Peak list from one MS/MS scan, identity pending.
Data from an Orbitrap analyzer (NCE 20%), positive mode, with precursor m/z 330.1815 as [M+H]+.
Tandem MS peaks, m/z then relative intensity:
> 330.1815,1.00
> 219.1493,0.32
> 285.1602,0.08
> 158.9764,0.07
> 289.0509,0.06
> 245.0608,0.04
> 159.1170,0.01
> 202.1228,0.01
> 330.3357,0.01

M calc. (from [M+H]+): 330.1815 - 1.0073 = 329.1742 Da
Candidate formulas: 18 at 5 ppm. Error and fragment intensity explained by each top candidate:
C9H25FN7O3P +0.5 ppm, 72%
C18H23N3O3 +0.9 ppm, 72%
C15H24FN3O4 -2.6 ppm, 70%
C13H24ClN7O +3.5 ppm, 70%
C12H24N7O2P +4.0 ppm, 72%
Result: C18H23N3O3 (+0.9 ppm, RDBE 9). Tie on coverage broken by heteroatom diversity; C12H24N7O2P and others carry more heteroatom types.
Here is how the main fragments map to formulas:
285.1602 C17H21N2O2+, loss of formamide (or NH3 + CO) (CH3NO)
219.1493 C13H19N2O+, loss of C5H5NO2
Substructure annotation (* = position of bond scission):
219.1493 *N1Cc2c(CCCCCN)cccc2C1=O
On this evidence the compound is Lenalidomide-C5-NH2 (C18H23N3O3), SMILES NCCCCCc1cccc2c1CN(C1CCC(=O)NC1=O)C2=O.
